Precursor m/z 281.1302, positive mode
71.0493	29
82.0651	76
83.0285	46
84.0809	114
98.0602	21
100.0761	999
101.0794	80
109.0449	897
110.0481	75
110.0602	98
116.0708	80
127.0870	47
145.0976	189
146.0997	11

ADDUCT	[M+H]+
NEUTRAL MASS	280.1223
CANDIDATE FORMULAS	C11H18F2N2O4 (-1.9 ppm), C14H17FN2O3 (+2.2 ppm), C12H22FO4P (-3.8 ppm), C10H16N8S (+3.8 ppm), C12H14F2N6 (-6.7 ppm); 25 CHNOPSFCl formulas within 10 ppm
FORMULA	C14H17FN2O3
PRECURSOR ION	C14H18FN2O3+
FRAGMENTS	145.0976 C6H13N2O2+; 109.0449 C7H6F+; 100.0761 C5H10NO+
SMILES	NC(=O)C1(O)CCCN(C(=O)Cc2cccc(F)c2)C1
INSTRUMENT	Bruker timsTOF Pro 2
COLLISION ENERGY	40 eV
CCS	159.7
